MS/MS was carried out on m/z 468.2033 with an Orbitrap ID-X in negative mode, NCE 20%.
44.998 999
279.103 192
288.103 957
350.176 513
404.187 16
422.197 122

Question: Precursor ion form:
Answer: [M+HCOO]-
Question: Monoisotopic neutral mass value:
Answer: 423.2046
Question: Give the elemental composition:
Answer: C25H29NO5
Question: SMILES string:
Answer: c1(OC(C)C(=O)NCCCOC)cc(C)cc2oc(=O)c(Cc3ccccc3)c(C)c12
